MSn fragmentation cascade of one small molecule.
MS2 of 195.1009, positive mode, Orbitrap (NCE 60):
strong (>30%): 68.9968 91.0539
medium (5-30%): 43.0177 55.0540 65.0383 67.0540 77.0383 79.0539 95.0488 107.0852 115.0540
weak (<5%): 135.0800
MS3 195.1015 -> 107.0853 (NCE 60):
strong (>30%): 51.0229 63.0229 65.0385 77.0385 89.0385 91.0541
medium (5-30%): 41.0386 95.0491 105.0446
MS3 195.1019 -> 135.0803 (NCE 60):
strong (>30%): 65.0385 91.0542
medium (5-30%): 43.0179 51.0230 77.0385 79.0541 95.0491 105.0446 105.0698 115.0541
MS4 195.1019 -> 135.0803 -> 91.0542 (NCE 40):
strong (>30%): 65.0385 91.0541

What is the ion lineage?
C11H15O3+ -(C3H4O3)-> C8H11+
C11H15O3+ -(C2H4O2)-> C9H11O+ -(C2H4O)-> C7H7+
{"adduct": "[M+H]+", "formula": "C11H14O3", "class": "Pyrans / Pyranones and derivatives", "name": "5-[(E)-but-1-enyl]-4-methoxy-6-methylpyran-2-one", "smiles": "CCC=Cc1c(OC)cc(=O)oc1C"}
